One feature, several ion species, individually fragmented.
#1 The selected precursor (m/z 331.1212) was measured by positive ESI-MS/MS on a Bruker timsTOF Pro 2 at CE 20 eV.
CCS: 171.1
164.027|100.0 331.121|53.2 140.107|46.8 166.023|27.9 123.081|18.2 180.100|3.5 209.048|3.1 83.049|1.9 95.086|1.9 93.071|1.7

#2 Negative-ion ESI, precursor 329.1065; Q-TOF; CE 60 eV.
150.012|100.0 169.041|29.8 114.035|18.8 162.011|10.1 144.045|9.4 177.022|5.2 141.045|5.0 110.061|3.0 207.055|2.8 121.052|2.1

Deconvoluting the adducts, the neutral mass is 330.1139 from 331.1212 as [M+H]+, 330.1138 from 329.1065 as [M-H]-.
Question: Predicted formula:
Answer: C18H19ClN2O2
Question: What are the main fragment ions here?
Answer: from the [M+H]+ precursor, 209.048 C10H10ClN2O+, 180.100 C10H14NO2+, 164.027 C9H7ClN+, 140.107 C8H14NO+, 123.081 C8H11O+
Question: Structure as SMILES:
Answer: C#CC(NC(=O)Cc1c[nH]c2cccc(Cl)c12)C1CCOCC1
